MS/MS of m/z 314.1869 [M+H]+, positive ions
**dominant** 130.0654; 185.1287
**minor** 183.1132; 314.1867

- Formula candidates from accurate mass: C11H23N9S (-0.3 ppm), C18H23N3O2 (+1.9 ppm), C16H22F3N3 (+9.7 ppm); 26 CHNOPSFCl formulas within 10 ppm
- Molecular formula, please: C18H23N3O2
- Which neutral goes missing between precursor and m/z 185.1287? C9H7N
- Give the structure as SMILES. O=C(O)C1(CN2CCN(Cc3cc4ccccc4[nH]3)CC2)CC1
- MS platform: Bruker timsTOF Pro 2
- Collision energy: 20 eV
- CCS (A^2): 183.1
